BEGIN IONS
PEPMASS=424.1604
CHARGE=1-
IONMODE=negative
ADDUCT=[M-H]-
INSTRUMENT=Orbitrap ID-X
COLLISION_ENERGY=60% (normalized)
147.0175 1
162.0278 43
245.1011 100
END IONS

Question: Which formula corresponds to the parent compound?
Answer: C19H22F3N5O3
Question: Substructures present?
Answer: methoxy, urea, benzene ring, piperidine, pyrimidine, trifluoromethyl
Question: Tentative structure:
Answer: COc1ccc(NC(=O)N2CCC(Nc3cc(C(F)(F)F)ncn3)CC2)cc1OC
